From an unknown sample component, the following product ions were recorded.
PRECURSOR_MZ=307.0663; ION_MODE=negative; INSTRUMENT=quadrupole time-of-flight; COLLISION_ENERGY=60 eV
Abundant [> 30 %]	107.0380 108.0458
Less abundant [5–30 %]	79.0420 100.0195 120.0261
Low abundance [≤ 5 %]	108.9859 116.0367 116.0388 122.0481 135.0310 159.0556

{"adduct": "[M-H]-", "formula": "C15H14ClFN2O2", "groups": "amide, benzene ring, pyridine, aryl fluoride, aryl chloride", "smiles": "Cc1cc(=O)c(C(=O)N(C)Cc2ccc(Cl)c(F)c2)c[nH]1", "name": "N-[(4-chloro-3-fluorophenyl)methyl]-N,6-dimethyl-4-oxo-1,4-dihydropyridine-3-carboxamide"}
